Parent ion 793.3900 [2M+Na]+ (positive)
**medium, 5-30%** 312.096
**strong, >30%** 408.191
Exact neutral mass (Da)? 385.2002
Determine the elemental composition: C21H27N3O4
Structure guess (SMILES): CC1CCC(Oc2cc(CNC(=O)CN(C)C(=O)c3ccco3)ccn2)CC1
MS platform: Bruker timsTOF Pro 2
Collision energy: 20/40/60 eV combined
CCS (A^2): 264.7
